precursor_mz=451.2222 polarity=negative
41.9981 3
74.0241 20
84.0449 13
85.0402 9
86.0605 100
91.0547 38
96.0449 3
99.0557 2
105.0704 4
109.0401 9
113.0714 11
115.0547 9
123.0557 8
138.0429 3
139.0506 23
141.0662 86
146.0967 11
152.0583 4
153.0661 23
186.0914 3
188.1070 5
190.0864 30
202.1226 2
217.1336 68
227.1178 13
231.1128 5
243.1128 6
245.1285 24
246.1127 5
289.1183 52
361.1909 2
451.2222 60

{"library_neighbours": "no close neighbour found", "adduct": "[M-H]-", "neutral_mass": "452.2311", "candidate_formulas": "C17H37ClF3N4O2P (0.0 ppm), C15H34F2N4O9 (+0.2 ppm), C26H32N2O5 (-3.6 ppm); 69 CHNOPSFCl formulas within 5 ppm", "formula": "C26H32N2O5", "rdbe": "12", "class": "Peptoid-peptide hybrids", "name": "Delapril", "smiles": "CCOC(=O)C(CCc1ccccc1)NC(C)C(=O)N(CC(=O)O)C1Cc2ccccc2C1", "instrument": "Orbitrap ID-X", "collision_energy": "merged NCE 20/30/60"}
